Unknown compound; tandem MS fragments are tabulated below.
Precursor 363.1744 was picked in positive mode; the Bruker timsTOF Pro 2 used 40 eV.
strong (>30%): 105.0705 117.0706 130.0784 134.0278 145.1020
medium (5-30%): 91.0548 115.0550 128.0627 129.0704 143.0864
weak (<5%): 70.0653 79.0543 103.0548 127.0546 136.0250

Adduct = [M+H]+
Neutral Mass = 362.1664
Precursor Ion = C19H27N2O3S+
Fragments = 145.1020 C11H13+, 143.0864 C11H11+, 134.0278 C4H8NO2S+, 130.0784 C10H10+, 129.0704 C10H9+, 117.0706 C9H9+, 105.0705 C8H9+, 91.0548 C7H7+
Diagnostic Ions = 91.0548 = benzyl/tropylium
Formula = C19H26N2O3S
Rdbe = 8
Groups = amide, sulfonamide, benzene ring
Smiles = Cc1ccccc1C1CC(N(C(=O)CN2CCCS2(=O)=O)C2CC2)C1
